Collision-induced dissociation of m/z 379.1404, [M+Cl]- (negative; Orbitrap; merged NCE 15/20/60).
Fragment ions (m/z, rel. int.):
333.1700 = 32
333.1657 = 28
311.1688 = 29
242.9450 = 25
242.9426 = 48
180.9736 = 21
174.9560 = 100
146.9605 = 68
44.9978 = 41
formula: C15H20N8O2
smiles: CN(C)CC(=O)N1CCN(C(=O)c2ccc(-n3cnnn3)cn2)CC1
